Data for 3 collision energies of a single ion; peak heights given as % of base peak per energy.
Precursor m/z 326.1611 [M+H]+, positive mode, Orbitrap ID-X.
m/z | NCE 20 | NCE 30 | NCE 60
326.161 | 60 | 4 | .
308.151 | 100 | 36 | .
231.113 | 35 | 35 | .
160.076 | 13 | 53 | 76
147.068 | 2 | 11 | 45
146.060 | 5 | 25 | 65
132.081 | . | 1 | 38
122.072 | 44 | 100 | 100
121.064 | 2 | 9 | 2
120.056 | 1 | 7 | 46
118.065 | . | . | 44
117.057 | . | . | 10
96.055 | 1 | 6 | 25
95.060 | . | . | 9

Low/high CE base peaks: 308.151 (C17H18N5O+) / 122.072 (C6H8N3+).
{"formula": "C17H19N5O2", "class": "N-alkylindoles", "smiles": "Cn1ccc2c(OCC(=O)NCCNc3ncccn3)cccc21"}
